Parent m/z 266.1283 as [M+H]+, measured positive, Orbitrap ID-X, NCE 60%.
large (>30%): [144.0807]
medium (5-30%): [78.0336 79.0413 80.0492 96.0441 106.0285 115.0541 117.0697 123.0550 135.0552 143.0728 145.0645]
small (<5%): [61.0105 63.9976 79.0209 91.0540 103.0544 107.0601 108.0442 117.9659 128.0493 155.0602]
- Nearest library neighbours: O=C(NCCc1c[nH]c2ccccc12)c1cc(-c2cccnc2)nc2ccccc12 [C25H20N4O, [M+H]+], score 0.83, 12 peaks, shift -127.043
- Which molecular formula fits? C16H15N3O
- Precursor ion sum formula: C16H16N3O+
- Exercise: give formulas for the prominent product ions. 144.0807 C10H10N+, 143.0728 C10H9N+, 135.0552 C7H7N2O+, 123.0550 C6H7N2O+, 106.0285 C6H4NO+, 80.0492 C5H6N+, 79.0413 C5H5N+, 78.0336 C5H4N+
- Neutral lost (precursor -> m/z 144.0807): C6H6N2O
- So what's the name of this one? Nicotredole
- Structure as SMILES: O=C(NCCc1c[nH]c2ccccc12)c1cccnc1
